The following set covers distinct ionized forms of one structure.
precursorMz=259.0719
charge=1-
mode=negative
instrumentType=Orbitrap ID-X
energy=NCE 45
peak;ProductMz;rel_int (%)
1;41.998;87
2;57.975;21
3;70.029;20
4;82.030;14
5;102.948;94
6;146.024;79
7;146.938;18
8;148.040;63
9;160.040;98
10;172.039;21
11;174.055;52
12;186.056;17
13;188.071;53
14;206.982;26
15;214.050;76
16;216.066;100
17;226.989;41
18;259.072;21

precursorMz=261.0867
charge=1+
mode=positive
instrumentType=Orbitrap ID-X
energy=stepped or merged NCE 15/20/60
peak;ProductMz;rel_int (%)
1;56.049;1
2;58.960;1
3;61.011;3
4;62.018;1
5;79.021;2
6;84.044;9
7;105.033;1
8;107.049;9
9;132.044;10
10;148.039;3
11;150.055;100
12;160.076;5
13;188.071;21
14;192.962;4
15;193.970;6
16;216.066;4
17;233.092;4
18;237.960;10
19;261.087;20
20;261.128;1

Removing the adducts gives 260.0792 from 259.0719 as [M-H]-; 260.0794 from 261.0867 as [M+H]+.
formula: C13H12N2O4
fragments: from the [M-H]- precursor, 216.066 C12H10NO3-; 214.050 C12H8NO3-; 160.040 C9H6NO2-; 146.024 C8H4NO2-; 41.998 CNO-
smiles: O=C1CCC(N2Cc3ccc(O)cc3C2=O)C(=O)N1
name: 3-(6-hydroxy-1-oxoisoindolin-2-yl)piperidine-2,6-dione
